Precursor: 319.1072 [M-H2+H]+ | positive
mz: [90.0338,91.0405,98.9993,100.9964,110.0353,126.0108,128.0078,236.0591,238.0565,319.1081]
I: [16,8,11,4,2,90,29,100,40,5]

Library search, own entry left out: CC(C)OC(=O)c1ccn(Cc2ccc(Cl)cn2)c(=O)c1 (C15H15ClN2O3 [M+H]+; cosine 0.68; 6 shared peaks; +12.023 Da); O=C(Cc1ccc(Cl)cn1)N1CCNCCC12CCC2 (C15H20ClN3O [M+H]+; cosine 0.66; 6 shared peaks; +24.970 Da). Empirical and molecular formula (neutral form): C14H17ClN6O. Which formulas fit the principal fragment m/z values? 236.0591 C11H11ClN3O+; 126.0108 C6H5ClN+; 91.0405 C6H5N+; 90.0338 C6H4N+. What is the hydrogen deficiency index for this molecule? 9. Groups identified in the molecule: amide; tertiary amine; pyridine; aryl chloride. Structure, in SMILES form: N(Cc1ccc(Cl)cn1)C(=O)C1Cn2c(C)nnc2CN1C. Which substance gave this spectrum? N-[(5-chloropyridin-2-yl)methyl]-3,7-dimethyl-5H,6H,7H,8H-[1,2,4]triazolo[4,3-a]pyrazine-6-carboxamide. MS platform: Bruker timsTOF Pro 2. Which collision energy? stepped 20/40/60 eV. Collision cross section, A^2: 167.6.
